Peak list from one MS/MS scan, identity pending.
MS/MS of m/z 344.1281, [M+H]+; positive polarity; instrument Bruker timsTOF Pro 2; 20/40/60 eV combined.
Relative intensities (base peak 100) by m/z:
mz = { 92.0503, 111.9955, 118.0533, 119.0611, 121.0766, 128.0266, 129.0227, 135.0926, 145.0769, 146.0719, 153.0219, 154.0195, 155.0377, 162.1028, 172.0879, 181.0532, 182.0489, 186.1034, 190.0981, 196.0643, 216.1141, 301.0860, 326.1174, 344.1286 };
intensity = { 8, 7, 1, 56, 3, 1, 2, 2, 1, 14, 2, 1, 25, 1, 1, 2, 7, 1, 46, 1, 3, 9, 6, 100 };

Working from [M+H]+: M = 344.1281 - 1.0073 = 343.1208 Da.
Neutral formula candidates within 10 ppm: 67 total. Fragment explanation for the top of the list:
C12H15F2N7O3 +1.1 ppm, 100%
C17H18ClN5O +2.4 ppm, 100%
C16H18N5O2P +2.9 ppm, 100%
Coverage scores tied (C17H18ClN5O, C12H15F2N7O3); formula set to C17H18ClN5O (+2.4 ppm, RDBE 11).
Interpreting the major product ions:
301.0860 C15H14ClN4O+, loss of C2H5N
190.0981 C10H12N3O+, loss of C7H7ClN2
182.0489 C8H9ClN3+, loss of C9H10N2O
155.0377 C7H8ClN2+, loss of C10H11N3O
146.0719 C8H8N3+, loss of C9H11ClN2O
119.0611 C7H7N2+, loss of C10H12ClN3O
111.9955 C5H3ClN+, loss of C12H16N4O
Substructures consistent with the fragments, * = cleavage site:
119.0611 *c1ccnc(C2CC2)n1
111.9955 *c1ccc(Cl)cn1
Formula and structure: C17H18ClN5O; c1cc(Cl)cnc1N1CCN(C(=O)c2ccnc(C3CC3)n2)CC1
